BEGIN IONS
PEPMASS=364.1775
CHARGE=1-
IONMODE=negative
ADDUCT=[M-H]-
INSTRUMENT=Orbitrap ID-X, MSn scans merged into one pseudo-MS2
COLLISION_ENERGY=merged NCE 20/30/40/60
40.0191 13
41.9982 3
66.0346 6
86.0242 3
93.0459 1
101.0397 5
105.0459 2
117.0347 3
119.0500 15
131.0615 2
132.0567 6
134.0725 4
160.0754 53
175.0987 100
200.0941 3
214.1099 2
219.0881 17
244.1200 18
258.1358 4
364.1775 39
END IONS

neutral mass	365.1852
candidate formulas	C16H28FNO7 (-0.6 ppm), C17H27ClF3N3 (+0.6 ppm), C20H23N5O2 (-1.1 ppm), C15H23F4N5O (+2.5 ppm), C14H29Cl2N7 (-3.8 ppm); 20 CHNOPSFCl formulas within 5 ppm
formula	C20H23N5O2
precursor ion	C20H22N5O2-
diagnostic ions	41.9982 = cyanate
rdbe	12
smiles	Cc1nn(C)c(C)c1-c1cc(C(=O)N2CCOC(c3ccccc3)C2)[nH]n1
